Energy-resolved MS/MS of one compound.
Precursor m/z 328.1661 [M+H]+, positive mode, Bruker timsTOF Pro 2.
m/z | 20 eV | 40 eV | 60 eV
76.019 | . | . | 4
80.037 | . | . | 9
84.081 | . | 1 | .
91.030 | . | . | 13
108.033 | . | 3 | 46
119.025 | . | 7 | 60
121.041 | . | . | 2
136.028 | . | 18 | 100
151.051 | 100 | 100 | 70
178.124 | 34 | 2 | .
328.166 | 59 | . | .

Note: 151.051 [C7H7N2O2+] is the top peak at low CE, replaced by 136.028 [C6H4N2O2+] once the energy is high.
{"formula": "C18H21N3O3", "smiles": "O=C(Nc1ccc(OC)nc1)N1CCC(c2ccc(O)cc2)CC1"}
